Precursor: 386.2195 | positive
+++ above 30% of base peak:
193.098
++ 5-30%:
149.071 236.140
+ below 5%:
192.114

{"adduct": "[M+H]+", "formula": "C20H27N5O3", "smiles": "COc1ccc(N2CCN(C(=O)c3nn(C)c4c3CC(C)OC4C)CC2)nc1", "instrument": "Bruker timsTOF Pro 2", "collision_energy": "40 eV", "ccs": "191.8"}
